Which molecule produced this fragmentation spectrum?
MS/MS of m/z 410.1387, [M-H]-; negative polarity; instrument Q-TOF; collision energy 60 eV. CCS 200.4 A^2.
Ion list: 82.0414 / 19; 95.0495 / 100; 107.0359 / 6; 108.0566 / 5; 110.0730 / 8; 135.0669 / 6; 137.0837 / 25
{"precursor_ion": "C21H21ClN5O2-", "fragments": "137.0837 C6H9N4-; 135.0669 C6H7N4-; 110.0730 C5H8N3-; 108.0566 C5H6N3-; 107.0359 C4H3N4-; 95.0495 C6H7O-; 82.0414 C3H4N3-", "formula": "C21H22ClN5O2", "rdbe": "13", "smiles": "COc1ccccc1C(NC(=O)N1CCn2nc(C)nc2C1)c1ccccc1Cl", "name": "N-[(2-chlorophenyl)(2-methoxyphenyl)methyl]-2-methyl-5H,6H,7H,8H-[1,2,4]triazolo[1,5-a]pyrazine-7-carboxamide"}
